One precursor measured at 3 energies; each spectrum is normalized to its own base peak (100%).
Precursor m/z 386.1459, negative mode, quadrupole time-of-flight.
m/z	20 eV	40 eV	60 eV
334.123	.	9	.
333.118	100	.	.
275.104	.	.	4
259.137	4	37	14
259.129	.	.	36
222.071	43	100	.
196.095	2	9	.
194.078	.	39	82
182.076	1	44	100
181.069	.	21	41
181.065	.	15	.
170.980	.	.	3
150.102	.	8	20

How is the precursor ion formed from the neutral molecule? [M-H]-
Interpreted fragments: 222.071 C10H12N3OS-; 182.076 C8H12N3S-; 150.102 C8H12N3-
What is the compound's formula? C19H22FN5OS
Putative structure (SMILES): N#CCCN(C(=O)CSc1nnc(CC2CCCC2)[nH]1)c1ccc(F)cc1
Substance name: N-(2-cyanoethyl)-2-{[5-(cyclopentylmethyl)-4H-1,2,4-triazol-3-yl]sulfanyl}-N-(4-fluorophenyl)acetamide
